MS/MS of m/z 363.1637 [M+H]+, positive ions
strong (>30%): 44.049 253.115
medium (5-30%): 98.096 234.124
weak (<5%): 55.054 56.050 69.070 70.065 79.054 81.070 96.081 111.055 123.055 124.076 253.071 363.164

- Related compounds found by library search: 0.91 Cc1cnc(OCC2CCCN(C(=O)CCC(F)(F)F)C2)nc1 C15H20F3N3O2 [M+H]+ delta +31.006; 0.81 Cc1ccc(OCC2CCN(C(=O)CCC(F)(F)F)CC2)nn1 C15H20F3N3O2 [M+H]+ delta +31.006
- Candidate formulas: C20H24ClFN2O (+0.8 ppm), C18H20F2N4O2 (+2.7 ppm), C14H28F2O6S (-2.9 ppm); 40 CHNOPSFCl formulas within 5 ppm
- Proposed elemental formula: C18H20F2N4O2
- Write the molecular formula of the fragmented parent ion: C18H21F2N4O2+
- Can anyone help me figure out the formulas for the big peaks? 253.115 C13H15F2N2O+; 98.096 C6H12N+; 44.049 C2H6N+
- Tentative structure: Cc1cnc(OCC2CCCN(C(=O)Nc3c(F)cccc3F)C2)nc1
- Instrument: Orbitrap ID-X
- Energy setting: merged NCE 15/20/60
